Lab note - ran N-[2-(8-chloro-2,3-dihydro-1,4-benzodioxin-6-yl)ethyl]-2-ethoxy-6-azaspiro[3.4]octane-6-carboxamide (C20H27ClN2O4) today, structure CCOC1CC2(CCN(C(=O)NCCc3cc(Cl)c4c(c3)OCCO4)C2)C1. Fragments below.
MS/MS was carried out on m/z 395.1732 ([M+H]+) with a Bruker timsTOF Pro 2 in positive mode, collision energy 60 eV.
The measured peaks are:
Peak m/z | I | label
77.0393 | 100 | C6H5+
91.0550 | 84 | C7H7+
93.0705 | 60 | C7H9+
162.0681 | 52 | 
79.0550 | 37 | C6H7+
125.0159 | 22 | C7H6Cl+
197.0367 | 21 | C10H10ClO2+
81.0705 | 18 | C6H9+
107.0498 | 16 | C7H7O+
136.0760 | 10 | C8H10NO+
106.0414 | 10 | 
108.0810 | 8 | C7H10N+
141.0104 | 6 | C7H6ClO+
109.0654 | 6 | C7H9O+
147.0444 | 5 | C9H7O2+
126.0913 | 5 | C7H12NO+
